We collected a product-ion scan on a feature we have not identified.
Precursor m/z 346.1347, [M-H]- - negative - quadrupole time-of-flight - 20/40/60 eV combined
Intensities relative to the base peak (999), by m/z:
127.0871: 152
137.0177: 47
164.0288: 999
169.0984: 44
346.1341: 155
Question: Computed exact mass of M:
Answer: 347.1416
Question: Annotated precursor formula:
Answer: C16H20N5O2S-
Question: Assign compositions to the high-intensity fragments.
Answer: 169.0984 C8H13N2O2-; 164.0288 C7H6N3S-; 137.0177 C6H5N2S-; 127.0871 C6H11N2O-
Question: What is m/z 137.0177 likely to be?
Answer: C6H5N2S-
Question: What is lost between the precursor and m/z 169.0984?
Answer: C8H7N3S
Question: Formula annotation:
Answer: C16H21N5O2S
Question: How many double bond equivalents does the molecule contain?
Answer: 9
Question: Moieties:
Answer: amide, piperazine, thiophene, pyrimidine
Question: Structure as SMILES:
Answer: CC(=O)N1CCN(C(=O)CCNc2ncnc3scc(C)c23)CC1
Question: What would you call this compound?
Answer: 1-(4-acetylpiperazin-1-yl)-3-({5-methylthieno[2,3-d]pyrimidin-4-yl}amino)propan-1-one
